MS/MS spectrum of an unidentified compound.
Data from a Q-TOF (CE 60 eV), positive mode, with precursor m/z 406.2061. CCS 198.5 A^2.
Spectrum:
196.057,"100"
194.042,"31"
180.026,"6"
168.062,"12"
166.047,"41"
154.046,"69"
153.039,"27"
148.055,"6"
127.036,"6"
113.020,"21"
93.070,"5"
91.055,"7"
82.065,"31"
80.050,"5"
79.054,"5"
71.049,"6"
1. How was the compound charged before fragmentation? [M+H]+
2. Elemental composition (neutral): C20H25F2N5O2
3. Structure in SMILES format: Cc1c(C(=O)N2CCC(C3OCCCC3N)CC2)nnn1-c1ccc(F)c(F)c1
